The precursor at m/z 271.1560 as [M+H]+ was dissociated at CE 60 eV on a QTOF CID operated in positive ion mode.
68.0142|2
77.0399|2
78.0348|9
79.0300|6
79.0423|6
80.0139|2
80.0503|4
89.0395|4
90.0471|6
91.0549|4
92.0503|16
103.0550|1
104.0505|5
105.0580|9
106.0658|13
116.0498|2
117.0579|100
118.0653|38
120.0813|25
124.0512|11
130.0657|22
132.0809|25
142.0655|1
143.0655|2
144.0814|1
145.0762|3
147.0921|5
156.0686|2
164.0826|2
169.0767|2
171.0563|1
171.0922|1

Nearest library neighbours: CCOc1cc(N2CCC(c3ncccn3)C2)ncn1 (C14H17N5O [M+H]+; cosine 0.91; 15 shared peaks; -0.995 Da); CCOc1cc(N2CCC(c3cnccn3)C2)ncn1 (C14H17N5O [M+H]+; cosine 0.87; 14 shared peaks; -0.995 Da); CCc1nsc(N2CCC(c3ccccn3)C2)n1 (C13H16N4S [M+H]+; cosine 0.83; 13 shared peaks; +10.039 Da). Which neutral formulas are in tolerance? C12H19FN4O2 (-1.8 ppm), C15H18N4O (+2.5 ppm), C7H22N6O3S (+4.9 ppm); 15 CHNOPSFCl formulas within 10 ppm. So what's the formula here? C15H18N4O. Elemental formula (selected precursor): C15H19N4O+. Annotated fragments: 132.0809 C9H10N+, 130.0657 C9H8N+, 124.0512 C5H6N3O+, 120.0813 C8H10N+, 118.0653 C8H8N+, 117.0579 C8H7N+, 106.0658 C7H8N+, 92.0503 C6H6N+. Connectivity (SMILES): CCOc1cc(N2CCC(c3ccccn3)C2)ncn1. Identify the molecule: 4-ethoxy-6-[3-(pyridin-2-yl)pyrrolidin-1-yl]pyrimidine.
